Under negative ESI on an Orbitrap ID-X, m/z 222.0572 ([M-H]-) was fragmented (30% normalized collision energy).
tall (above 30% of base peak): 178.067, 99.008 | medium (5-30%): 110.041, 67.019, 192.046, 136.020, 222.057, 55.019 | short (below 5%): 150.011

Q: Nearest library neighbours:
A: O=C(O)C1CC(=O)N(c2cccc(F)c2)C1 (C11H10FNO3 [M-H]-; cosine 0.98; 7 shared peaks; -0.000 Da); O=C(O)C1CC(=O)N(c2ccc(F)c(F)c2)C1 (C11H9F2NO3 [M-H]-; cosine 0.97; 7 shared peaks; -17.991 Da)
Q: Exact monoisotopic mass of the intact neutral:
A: 223.0645
Q: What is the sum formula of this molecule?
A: C11H10FNO3
Q: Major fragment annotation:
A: 192.046 C10H7FNO2-, 178.067 C10H9FNO-, 110.041 C6H5FN-, 99.008 C4H3O3-, 67.019 C4H3O-
Q: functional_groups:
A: carboxylic acid, lactam, benzene ring, aryl fluoride
Q: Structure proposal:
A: O=C(O)C1CC(=O)N(c2ccc(F)cc2)C1
